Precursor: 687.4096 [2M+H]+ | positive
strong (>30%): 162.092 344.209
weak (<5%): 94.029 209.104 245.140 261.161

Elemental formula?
C18H25N5O2
Precursor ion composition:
C36H51N10O4+
Name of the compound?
3-[(2S,4R)-1-(1-cyclopentyl-1H-pyrrole-2-carbonyl)-4-methoxypyrrolidin-2-yl]-4-methyl-4H-1,2,4-triazole
Q: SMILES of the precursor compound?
COC1CC(c2nncn2C)N(C(=O)c2cccn2C2CCCC2)C1
Instrument:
Bruker timsTOF Pro 2
Which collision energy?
stepped 20/40/60 eV
CCS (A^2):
257.6
